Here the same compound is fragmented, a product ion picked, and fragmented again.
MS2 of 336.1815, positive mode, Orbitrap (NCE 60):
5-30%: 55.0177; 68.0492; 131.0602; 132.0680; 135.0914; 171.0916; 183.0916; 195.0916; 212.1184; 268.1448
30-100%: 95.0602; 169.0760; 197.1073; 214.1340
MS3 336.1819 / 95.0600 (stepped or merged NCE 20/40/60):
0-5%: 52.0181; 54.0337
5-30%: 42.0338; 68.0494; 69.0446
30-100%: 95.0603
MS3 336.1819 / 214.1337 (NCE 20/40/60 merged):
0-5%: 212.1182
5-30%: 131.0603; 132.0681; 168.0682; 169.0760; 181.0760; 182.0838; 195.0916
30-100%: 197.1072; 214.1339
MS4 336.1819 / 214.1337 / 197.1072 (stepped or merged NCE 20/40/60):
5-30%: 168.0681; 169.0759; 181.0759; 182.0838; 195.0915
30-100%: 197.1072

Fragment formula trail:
C19H22N5O+, minus C14H15N3O gives C5H7N2+
C19H22N5O+, minus C6H6N2O gives C13H16N3+, minus H3N gives C13H13N2+
Question: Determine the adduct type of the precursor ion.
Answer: [M+H]+
Question: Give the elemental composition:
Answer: C19H21N5O
Question: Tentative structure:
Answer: C1(c2ccc3cccnc3n2)CCN(C(=O)C(C)n2cccn2)CC1
